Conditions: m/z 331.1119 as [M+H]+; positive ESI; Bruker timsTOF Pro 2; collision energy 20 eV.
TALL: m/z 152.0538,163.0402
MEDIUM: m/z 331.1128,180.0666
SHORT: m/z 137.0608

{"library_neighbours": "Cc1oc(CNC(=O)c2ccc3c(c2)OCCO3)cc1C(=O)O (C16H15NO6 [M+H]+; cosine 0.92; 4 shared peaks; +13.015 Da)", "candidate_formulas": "C10H24ClN4O2PS (0.0 ppm), C17H18N2O3S (+2.5 ppm), C16H23ClO3S (-3.1 ppm), C10H12F6N6 (+5.6 ppm), C13H22Cl2F2N2O (-9.4 ppm); 75 CHNOPSFCl formulas within 10 ppm", "formula": "C17H18N2O3S", "smiles": "C1COc2ccc(C(=O)NC3(c4nccs4)CCCC3)cc2O1"}
